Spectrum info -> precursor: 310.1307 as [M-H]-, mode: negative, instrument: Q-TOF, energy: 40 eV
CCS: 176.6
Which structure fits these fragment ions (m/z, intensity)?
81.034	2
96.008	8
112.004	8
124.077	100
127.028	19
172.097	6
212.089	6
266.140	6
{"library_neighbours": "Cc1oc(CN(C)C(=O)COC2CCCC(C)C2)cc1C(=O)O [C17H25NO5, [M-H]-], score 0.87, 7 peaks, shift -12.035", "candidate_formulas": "C12H22FNO7 (-0.2 ppm), C16H25NOS2 (+0.7 ppm), C13H26FNO2S2 (-3.0 ppm), C15H21NO6 (+3.5 ppm); 25 CHNOPSFCl formulas within 10 ppm", "formula": "C15H21NO6", "neutral_losses": "CO2 (carbon dioxide) to 266.140", "smiles": "Cc1oc(CN(C)C(=O)COCC2CCCO2)cc1C(=O)O"}
